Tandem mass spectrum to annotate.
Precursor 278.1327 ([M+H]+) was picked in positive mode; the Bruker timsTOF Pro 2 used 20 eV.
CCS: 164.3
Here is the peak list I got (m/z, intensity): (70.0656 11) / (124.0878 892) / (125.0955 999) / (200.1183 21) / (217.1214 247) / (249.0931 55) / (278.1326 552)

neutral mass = 277.1249
precursor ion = C14H20N3OS+
fragments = 249.0931 C12H15N3OS+; 217.1214 C12H15N3O+; 124.0878 C6H10N3+
formula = C14H19N3OS
rdbe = 7
groups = thioether, benzene ring
smiles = c1ccc(SCC)c(OCc2nnc(CC)n2C)c1
name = 3-ethyl-5-{[2-(ethylsulfanyl)phenoxy]methyl}-4-methyl-4H-1,2,4-triazole
